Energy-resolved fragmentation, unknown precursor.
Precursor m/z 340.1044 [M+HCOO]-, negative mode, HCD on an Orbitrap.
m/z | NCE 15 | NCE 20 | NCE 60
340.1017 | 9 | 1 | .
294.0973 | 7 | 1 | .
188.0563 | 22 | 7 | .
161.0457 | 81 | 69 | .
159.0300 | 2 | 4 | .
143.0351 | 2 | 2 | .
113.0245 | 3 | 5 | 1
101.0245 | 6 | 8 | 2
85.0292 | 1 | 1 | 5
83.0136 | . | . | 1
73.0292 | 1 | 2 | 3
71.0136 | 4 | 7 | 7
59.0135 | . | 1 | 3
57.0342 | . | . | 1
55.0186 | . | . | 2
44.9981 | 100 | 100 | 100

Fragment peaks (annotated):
188.0563 C7H10NO5-; 161.0457 C6H9O5-; 44.9981 CHO2-
Elemental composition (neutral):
C14H17NO6
What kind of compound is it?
Organooxygen compounds / Carbohydrates and carbohydrate conjugates
Biosynthetic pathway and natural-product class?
Amino acids and Peptides / Amino acid glycosides
Name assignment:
Prulaurasin
Annotation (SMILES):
N#CC(OC1OC(CO)C(O)C(O)C1O)c1ccccc1
Organism(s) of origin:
Passiflora edulis, Sambucus nigra, Perilla frutescens and others
